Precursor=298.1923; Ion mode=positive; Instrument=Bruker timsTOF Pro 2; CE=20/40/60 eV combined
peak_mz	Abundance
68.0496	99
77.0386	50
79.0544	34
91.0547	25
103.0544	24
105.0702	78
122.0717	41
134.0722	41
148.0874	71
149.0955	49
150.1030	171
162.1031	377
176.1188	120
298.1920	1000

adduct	[M+H]+
neutral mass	297.1841
fragments	176.1188 C10H14N3+; 162.1031 C9H12N3+; 150.1030 C8H12N3+; 149.0955 C10H13O+; 148.0874 C8H10N3+; 134.0722 C7H8N3+; 105.0702 C8H9+; 77.0386 C6H5+
diagnostic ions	77.0386 = phenyl
formula	C18H23N3O
rdbe	9
smiles	Cc1ccc(C)c(OCCn2nc(C3CC3)nc2C2CC2)c1
